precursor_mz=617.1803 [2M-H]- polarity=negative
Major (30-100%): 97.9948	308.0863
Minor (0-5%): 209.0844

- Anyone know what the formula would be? C17H15N3OS
- Which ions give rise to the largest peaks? 308.0863 C17H14N3OS-, 97.9948 C3H2N2S-
- SMILES: O=C(Nc1ccccc1)c1ccc(CSc2ncc[nH]2)cc1
- Compound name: 4-[(1H-imidazol-2-ylsulfanyl)methyl]-N-phenylbenzamide
- Instrument: Bruker timsTOF Pro 2
- Energy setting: stepped 20/40/60 eV
- CCS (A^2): 235.3
